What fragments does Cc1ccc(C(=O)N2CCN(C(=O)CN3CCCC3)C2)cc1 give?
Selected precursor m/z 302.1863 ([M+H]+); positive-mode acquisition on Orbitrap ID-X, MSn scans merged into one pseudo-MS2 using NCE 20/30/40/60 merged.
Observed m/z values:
55.054 (27), 65.038 (483), 82.065 (38), 84.081 (999), 91.054 (648), 109.065 (117), 110.060 (40), 119.049 (616), 119.060 (118), 138.102 (26), 166.134 (108), 302.186 (353)
